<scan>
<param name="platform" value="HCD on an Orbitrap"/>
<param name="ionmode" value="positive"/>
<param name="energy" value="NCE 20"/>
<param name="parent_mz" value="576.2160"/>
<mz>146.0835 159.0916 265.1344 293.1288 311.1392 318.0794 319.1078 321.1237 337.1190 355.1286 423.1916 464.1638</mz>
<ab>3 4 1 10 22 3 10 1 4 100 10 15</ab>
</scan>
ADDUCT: [M+H]+
NEUTRAL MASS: 575.2090
FORMULA: C31H33N3O6S
PRECURSOR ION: C31H34N3O6S+
FRAGMENTS: 464.1638 C25H26N3O4S+, 337.1190 C19H17N2O4+, 319.1078 C19H15N2O3+, 311.1392 C18H19N2O3+, 293.1288 C18H17N2O2+, 159.0916 C10H11N2+, 146.0835 C9H10N2+
CLASS: Benzene and substituted derivatives / Benzenesulfonamides
SMILES: COc1cc(C(=O)NS(=O)(=O)c2ccccc2C)ccc1Cc1cn(C)c2ccc(NC(=O)OC3CCCC3)cc12
NAME: zafirlukast
